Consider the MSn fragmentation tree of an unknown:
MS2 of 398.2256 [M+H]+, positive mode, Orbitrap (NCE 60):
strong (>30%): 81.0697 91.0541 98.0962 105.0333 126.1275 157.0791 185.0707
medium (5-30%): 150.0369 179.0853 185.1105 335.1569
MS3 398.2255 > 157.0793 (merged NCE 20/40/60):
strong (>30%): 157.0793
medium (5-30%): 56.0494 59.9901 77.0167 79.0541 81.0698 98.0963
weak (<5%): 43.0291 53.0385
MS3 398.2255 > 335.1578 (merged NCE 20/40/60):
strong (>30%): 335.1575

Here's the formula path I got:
C23H32N3OS+ -(C16H19NO)-> C7H13N2S+
C23H32N3OS+ -(C2H9NO)-> C21H23N2S+
FORMULA: C23H31N3OS
SMILES: CN(C)C1CCCCC1NC(=S)NC(c1ccccc1)C(O)c1ccccc1
